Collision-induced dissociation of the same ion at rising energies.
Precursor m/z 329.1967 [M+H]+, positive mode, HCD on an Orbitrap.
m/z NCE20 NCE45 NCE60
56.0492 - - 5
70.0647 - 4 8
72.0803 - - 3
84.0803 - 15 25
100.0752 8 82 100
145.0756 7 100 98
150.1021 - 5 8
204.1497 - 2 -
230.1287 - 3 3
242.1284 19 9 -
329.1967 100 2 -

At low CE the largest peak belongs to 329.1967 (C18H25N4O2+); by high CE, 100.0752 (C5H10NO+) is largest.
1. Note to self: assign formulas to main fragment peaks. 242.1284 C14H16N3O+; 145.0756 C9H9N2+; 100.0752 C5H10NO+; 84.0803 C5H10N+
2. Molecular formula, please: C18H24N4O2
3. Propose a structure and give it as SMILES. c1ccc2c(c1)nc(CN1CCOCC1)n2CC(=O)N1CCCC1
